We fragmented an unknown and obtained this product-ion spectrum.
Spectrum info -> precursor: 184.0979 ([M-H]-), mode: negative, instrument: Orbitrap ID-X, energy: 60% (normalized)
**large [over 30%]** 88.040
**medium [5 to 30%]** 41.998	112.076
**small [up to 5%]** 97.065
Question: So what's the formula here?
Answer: C9H15NO3
Question: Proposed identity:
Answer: 2-(cyclopentylformamido)propanoic acid
Question: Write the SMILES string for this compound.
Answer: CC(NC(=O)C1CCCC1)C(=O)O
